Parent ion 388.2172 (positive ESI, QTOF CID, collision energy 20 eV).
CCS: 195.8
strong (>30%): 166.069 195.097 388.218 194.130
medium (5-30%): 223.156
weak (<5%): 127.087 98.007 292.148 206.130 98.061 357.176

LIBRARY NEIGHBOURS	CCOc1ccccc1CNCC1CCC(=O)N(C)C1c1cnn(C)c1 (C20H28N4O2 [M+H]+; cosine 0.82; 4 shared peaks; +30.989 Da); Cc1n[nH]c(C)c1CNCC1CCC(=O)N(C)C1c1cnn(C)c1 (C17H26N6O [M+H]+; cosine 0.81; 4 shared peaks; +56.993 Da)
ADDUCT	[M+H]+
CANDIDATE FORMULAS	C20H29N5OS (+1.7 ppm), C11H30ClN9O4 (-2.6 ppm), C13H34N5O4PS (+7.8 ppm); 54 CHNOPSFCl formulas within 10 ppm
FORMULA	C20H29N5OS
FRAGMENTS	195.097 C10H15N2S+; 194.130 C10H16N3O+; 166.069 C9H12NS+
RDBE	9
GROUPS	lactam, secondary amine, pyrazole, thiazole
SMILES	Cc1c(C2C(CNCc3cnc(C4CCCC4)s3)CC(=O)N2C)cnn1C
